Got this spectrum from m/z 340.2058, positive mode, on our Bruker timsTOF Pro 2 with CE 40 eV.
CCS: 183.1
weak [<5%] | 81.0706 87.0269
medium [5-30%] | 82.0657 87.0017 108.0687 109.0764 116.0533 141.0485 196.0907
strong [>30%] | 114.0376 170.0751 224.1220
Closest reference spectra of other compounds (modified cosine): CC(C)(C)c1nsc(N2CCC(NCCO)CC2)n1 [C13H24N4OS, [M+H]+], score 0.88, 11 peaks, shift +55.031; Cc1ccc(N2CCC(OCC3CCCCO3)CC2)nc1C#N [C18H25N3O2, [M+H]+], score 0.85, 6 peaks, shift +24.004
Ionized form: [M+H]+
Which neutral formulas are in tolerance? C10H29N9S2 (-0.6 ppm), C17H29N3O2S (+1.4 ppm), C19H27F2NO2 (-7.3 ppm); 27 CHNOPSFCl formulas within 10 ppm
Formula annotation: C17H29N3O2S
Structure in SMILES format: CC(C)Cc1nsc(N2CCC(OCC3CCCCO3)CC2)n1
